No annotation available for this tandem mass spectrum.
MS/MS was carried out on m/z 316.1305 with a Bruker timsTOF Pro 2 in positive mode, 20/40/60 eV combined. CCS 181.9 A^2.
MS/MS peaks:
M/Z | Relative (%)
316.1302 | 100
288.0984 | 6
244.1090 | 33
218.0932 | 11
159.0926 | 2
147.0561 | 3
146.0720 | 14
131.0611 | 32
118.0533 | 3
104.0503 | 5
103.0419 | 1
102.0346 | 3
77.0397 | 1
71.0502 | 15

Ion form [M+H]+; neutral M computed as 316.1305 - 1.0073 = 315.1232.
Candidates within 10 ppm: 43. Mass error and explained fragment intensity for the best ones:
C14H14FN7O -3.7 ppm, 96%
C16H17N3O4 +4.2 ppm, 100%
C11H18ClN7O2 +6.9 ppm, 100%
C10H18N7O3P +7.5 ppm, 100%
C9H14FN9O3 +9.1 ppm, 100%
Parsimony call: C16H17N3O4 (+4.2 ppm, RDBE 10) beats C11H18ClN7O2, which covers the fragments equally but needs more heteroatom kinds.
How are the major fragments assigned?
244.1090 C13H14N3O2+, loss of C3H4O2
218.0932 C11H12N3O2+, loss of C5H6O2
146.0720 C8H8N3+, loss of C8H10O4
131.0611 C8H7N2+, loss of C8H11NO4
71.0502 C4H7O+, loss of C12H11N3O3
Assign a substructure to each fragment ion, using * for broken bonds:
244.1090 *CN(*)c1ccc(-c2noc(C3CCCO3)n2)cc1
71.0502 *C1CCCO1
Confirmed: O=C1OCCCN1c1ccc(-c2noc(C3CCCO3)n2)cc1 (C16H17N3O4).
